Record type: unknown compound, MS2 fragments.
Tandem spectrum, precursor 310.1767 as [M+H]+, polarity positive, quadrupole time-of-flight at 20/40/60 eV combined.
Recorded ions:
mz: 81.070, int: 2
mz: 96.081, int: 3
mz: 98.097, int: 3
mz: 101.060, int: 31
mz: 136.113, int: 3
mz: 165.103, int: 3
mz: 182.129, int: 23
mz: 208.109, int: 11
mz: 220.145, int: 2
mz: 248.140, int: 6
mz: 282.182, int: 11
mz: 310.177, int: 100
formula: C15H23N3O4
smiles: Cc1noc(C2(C)CCN(C(=O)C3OCCOC3C)CC2)n1
